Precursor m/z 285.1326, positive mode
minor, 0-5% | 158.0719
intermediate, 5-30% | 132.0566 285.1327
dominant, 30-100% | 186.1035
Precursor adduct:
[M+H]+
What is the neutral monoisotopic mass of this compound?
284.1249
Which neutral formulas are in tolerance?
C13H15F3N4 (+1.6 ppm), C11H12N10 (+2.4 ppm), C12H25FO2S2 (-9.4 ppm); 24 CHNOPSFCl formulas within 10 ppm
MolecularFormula:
C13H15F3N4
Annotated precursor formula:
C13H16F3N4+
In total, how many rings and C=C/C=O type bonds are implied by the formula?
7
Best-matching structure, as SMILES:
N#Cc1ccc(N2CCCC(NCC(F)(F)F)C2)nc1
Instrument:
Bruker timsTOF Pro 2
CE:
20 eV
CCS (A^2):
159.8
